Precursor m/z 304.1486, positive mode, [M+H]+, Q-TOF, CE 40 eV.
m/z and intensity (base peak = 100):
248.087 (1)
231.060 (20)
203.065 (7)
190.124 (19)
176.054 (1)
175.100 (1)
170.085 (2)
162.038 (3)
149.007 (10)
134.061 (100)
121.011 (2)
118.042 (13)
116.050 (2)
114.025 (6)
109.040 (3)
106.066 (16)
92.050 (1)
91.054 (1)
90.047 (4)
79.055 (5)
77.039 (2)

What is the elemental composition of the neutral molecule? C16H21N3OS
Candidate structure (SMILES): Cn1ccnc1SCc1cccc(C(=O)NC(C)(C)C)c1
